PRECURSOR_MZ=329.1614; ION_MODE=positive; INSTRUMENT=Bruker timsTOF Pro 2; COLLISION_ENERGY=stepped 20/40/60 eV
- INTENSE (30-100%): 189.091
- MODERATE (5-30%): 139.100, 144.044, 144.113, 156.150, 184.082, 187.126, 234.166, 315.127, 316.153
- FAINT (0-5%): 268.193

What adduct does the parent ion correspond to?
[M+H]+
MONOISOTOPIC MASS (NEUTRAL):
328.1535
What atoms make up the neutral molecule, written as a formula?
C17H20N4O3
What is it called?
2-[(4-ethoxyphenyl)methyl]-3-[(pyrazin-2-yl)formamido]propanamide
Molecular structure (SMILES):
CCOc1ccc(CC(CNC(=O)c2cnccn2)C(N)=O)cc1
